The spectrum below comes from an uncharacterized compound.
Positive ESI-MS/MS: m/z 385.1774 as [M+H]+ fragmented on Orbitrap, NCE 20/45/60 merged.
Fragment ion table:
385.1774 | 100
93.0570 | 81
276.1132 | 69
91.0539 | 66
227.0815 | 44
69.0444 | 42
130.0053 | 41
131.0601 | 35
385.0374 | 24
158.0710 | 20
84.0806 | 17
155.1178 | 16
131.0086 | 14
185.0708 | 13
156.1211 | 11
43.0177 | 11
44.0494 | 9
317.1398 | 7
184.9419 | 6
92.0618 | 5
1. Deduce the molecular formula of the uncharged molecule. C22H20N6O
2. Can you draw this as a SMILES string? Cc1nc(Nc2ccc(NC(=O)Cc3ccccc3)cc2)cc(-n2ccnc2)n1
